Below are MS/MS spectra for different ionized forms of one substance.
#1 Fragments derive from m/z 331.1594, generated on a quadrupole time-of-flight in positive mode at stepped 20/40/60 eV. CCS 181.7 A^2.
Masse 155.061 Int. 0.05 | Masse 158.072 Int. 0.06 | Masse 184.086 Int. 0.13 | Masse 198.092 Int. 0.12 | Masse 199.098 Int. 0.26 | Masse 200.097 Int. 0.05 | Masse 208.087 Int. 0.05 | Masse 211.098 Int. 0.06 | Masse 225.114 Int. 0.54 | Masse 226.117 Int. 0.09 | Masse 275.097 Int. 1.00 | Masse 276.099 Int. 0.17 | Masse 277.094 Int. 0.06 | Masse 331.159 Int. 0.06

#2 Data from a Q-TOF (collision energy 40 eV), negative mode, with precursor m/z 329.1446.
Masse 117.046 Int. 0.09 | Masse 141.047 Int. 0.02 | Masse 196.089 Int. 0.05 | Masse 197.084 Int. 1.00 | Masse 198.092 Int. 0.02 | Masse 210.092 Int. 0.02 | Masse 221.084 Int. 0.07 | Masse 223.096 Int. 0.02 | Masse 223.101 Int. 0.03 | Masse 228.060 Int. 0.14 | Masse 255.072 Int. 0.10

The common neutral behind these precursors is 330.1521 from 331.1594 as [M+H]+, 330.1519 from 329.1446 as [M-H]-.
1. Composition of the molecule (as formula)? C17H22N4OS
2. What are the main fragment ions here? from the [M+H]+ precursor, 275.097 C13H15N4OS+, 225.114 C13H13N4+, 211.098 C12H11N4+, 199.098 C11H11N4+, 184.086 C11H10N3+
3. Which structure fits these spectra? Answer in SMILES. Cc1cc2nc(NCCS(=O)C(C)(C)C)c3ccccc3n2n1
4. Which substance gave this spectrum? 2-methyl-N-[2-(2-methylpropane-2-sulfinyl)ethyl]pyrazolo[1,5-a]quinazolin-5-amine
